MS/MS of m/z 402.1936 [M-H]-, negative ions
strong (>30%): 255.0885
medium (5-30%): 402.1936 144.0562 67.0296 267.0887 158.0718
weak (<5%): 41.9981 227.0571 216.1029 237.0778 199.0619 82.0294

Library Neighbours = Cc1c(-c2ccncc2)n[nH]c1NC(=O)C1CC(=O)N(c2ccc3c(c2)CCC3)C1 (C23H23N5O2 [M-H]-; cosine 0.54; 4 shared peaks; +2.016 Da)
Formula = C23H25N5O2
Precursor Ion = C23H24N5O2-
Fragments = 255.0885 C13H11N4O2-; 144.0562 C8H6N3-; 67.0296 C3H3N2-
Diagnostic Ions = 41.9981 = cyanate
Groups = amide; lactam; benzene ring; pyridine; imidazole
Smiles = Cc1cc(C)c(N2CC(C(=O)NCc3ccnc(-n4ccnc4)c3)CC2=O)c(C)c1
Instrument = Orbitrap ID-X
Collision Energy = stepped or merged NCE 20/30/60
